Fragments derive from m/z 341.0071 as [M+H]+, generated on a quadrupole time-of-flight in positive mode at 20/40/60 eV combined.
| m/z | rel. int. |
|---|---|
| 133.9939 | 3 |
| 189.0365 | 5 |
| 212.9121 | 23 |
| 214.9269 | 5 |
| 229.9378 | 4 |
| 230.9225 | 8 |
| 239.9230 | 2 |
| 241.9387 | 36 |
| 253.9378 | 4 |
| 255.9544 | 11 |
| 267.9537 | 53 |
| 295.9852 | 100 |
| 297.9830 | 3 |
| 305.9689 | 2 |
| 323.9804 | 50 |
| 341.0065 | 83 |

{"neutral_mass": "339.9993", "precursor_ion": "C12H14BrN4OS+", "fragments": "323.9804 C12H11BrN3OS+, 295.9852 C11H11BrN3S+, 267.9537 C9H7BrN3S+", "neutral_losses": "H3N (ammonia) to 323.9804, CH3NO (formamide (or NH3 + CO)) to 295.9852", "formula": "C12H13BrN4OS", "rdbe": "8", "smiles": "NC(=O)C1CCCN(c2ncc3scc(Br)c3n2)C1", "name": "1-{7-bromothieno[3,2-d]pyrimidin-2-yl}piperidine-3-carboxamide"}
